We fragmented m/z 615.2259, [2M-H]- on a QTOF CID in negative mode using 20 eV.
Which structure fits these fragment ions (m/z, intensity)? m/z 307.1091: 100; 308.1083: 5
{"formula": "C18H16N2O3", "precursor_ion": "C36H31N4O6-", "fragments": "307.1091 C18H15N2O3-"}
